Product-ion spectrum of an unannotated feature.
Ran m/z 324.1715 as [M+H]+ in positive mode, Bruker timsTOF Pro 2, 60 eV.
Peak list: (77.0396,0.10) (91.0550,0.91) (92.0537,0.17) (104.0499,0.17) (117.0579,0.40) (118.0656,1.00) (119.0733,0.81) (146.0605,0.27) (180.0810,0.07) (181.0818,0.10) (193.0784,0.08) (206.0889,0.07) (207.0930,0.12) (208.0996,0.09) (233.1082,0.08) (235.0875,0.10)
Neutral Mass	323.1634
Precursor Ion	C19H22N3O2+
Fragments	146.0605 C9H8NO+, 119.0733 C8H9N+, 118.0656 C8H8N+, 117.0579 C8H7N+, 91.0550 C7H7+
Formula	C19H21N3O2
Groups	amide, benzene ring, pyridine
Smiles	c1cc(C(=O)Nc2cc(C(=O)NCC)ccc2C)cc(C2CC2)n1
